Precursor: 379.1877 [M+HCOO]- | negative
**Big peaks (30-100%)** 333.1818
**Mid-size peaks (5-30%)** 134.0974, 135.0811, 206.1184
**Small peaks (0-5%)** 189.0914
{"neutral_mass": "334.1893", "candidate_formulas": "C18H26N2O4 (+0.7 ppm), C13H27ClN6O2 (+3.3 ppm), C11H23FN8O3 (+5.3 ppm); 27 CHNOPSFCl formulas within 10 ppm", "formula": "C18H26N2O4", "precursor_ion": "C19H27N2O6-", "groups": "amide, alcohol, benzene ring, piperidine", "name": "4-hydroxy-1-{2-[3-(propan-2-yl)phenoxy]propanoyl}piperidine-4-carboxamide", "smiles": "CC(Oc1cccc(C(C)C)c1)C(=O)N1CCC(O)(C(N)=O)CC1", "instrument": "Bruker timsTOF Pro 2", "collision_energy": "20/40/60 eV combined", "ccs": "204.7"}
